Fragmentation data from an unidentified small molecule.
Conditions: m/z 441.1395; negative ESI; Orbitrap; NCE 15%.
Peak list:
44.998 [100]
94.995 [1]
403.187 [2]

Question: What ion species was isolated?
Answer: [M+HCOO]-
Question: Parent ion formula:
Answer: C19H20F3N4O5-
Question: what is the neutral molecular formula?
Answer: C18H19F3N4O3
Question: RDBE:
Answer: 10
Question: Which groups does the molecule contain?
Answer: amide; benzene ring; piperidine; trifluoromethyl
Question: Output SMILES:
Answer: CC(=O)NCC1CCN(C(=O)c2ccc(-c3noc(C(F)(F)F)n3)cc2)CC1
